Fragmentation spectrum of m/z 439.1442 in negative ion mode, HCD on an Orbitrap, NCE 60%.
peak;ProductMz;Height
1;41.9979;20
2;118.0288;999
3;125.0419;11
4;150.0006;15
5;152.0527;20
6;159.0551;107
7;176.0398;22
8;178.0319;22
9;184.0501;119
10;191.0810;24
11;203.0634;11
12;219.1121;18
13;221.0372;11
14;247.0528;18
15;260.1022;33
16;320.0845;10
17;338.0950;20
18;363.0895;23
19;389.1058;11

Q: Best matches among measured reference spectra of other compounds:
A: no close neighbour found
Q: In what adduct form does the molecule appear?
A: [M-H]-
Q: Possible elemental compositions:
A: C22H24N4O4S (-0.8 ppm), C13H23F6N6O2P (-2.2 ppm), C14H22F6N4O5 (+4.6 ppm), C27H21FN2O3 (-4.9 ppm); 122 CHNOPSFCl formulas within 5 ppm
Q: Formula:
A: C22H24N4O4S
Q: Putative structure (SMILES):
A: COCCNC(=O)c1c(NC(=O)c2cc(-c3ccccc3O)n[nH]2)sc2c1CCCC2
